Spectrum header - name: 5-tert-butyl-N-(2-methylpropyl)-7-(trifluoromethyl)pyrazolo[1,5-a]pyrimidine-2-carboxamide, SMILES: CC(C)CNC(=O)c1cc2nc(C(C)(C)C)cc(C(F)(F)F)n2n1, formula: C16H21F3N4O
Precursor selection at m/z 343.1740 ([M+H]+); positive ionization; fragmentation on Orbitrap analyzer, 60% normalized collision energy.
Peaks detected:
+++ (above 30% of base peak): m/z 288.095
++ (5-30%): m/z 57.070 [C4H9+] 227.066 273.072
+ (below 5%): m/z 269.101 [C12H12F3N4+] 270.086 [C12H11F3N3O+]
